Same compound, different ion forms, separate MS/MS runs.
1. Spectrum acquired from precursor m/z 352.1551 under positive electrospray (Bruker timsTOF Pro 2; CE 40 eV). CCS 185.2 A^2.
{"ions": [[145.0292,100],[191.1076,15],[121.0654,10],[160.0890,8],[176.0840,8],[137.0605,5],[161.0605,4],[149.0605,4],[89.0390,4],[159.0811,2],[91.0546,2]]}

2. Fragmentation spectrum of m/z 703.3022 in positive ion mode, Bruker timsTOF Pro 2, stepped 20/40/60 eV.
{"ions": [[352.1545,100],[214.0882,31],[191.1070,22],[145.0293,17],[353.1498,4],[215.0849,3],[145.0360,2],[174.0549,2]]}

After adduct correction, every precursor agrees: 351.1478 from 352.1551 as [M+H]+, 351.1475 from 703.3022 as [2M+H]+.
Suggest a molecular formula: C21H21NO4
Note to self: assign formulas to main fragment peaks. from the [M+H]+ precursor, 191.1076 C12H15O2+; 176.0840 C11H12O2+; 160.0890 C11H12O+; 145.0292 C9H5O2+; 121.0654 C8H9O+
Can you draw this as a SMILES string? COc1ccc(OC)c(C2CCCN2C(=O)c2cc3ccccc3o2)c1
